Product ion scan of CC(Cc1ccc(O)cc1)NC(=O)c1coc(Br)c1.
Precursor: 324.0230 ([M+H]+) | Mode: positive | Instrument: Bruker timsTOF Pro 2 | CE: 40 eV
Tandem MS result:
77.039 4
79.055 2
107.050 100
135.081 14
172.924 5
Ion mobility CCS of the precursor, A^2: 164.0
